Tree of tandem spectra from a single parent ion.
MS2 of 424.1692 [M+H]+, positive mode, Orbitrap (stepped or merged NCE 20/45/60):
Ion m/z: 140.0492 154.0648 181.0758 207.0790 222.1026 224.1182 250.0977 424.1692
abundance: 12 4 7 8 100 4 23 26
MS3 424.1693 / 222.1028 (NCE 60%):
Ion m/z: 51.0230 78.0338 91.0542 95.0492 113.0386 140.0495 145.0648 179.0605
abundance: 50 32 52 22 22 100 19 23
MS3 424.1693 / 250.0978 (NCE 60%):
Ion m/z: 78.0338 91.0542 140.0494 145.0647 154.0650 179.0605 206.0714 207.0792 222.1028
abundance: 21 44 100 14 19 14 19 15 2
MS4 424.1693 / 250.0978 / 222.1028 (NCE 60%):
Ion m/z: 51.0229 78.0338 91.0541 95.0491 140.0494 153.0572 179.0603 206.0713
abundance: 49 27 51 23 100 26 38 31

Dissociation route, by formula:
C21H20F2N7O+, minus C7H8F2N4O gives C14H12N3+
C21H20F2N7O+, minus C6H8F2N4 gives C15H12N3O+, minus CO gives C14H12N3+
Formula	C21H19F2N7O
Smiles	Cc1nn(C)c2nc(-c3ccccc3)cc(C(=O)N3CCn4c(nnc4C(F)F)C3)c12
